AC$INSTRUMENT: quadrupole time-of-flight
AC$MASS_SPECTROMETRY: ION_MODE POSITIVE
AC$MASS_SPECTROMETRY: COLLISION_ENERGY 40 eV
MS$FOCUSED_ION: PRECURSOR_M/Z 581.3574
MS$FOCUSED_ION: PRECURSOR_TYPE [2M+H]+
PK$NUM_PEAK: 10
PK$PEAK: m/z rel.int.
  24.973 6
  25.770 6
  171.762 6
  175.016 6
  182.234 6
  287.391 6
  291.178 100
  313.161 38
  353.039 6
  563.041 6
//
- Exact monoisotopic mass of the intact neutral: 290.1743
- Formula: C15H22N4O2
- Identify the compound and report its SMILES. Cn1nc(CNC(=O)C23CNCC2COC3)cc1C1CC1
